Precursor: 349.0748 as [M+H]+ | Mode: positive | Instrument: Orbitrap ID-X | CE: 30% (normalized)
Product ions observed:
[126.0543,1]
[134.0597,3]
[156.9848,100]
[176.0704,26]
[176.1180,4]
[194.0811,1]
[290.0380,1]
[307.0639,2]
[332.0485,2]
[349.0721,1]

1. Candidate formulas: C12H19F3O4S2 (-0.5 ppm), C17H14ClFN2O3 (-0.5 ppm), C10H11ClF2N8O2 (+3.9 ppm); 55 CHNOPSFCl formulas within 5 ppm
2. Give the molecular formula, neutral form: C17H14ClFN2O3
3. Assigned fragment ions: 176.0704 C10H10NO2+; 156.9848 C7H3ClFO+; 134.0597 C8H8NO+
4. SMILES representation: Cc1noc(C)c1-c1ccc(CNC(=O)c2c(F)cccc2Cl)o1
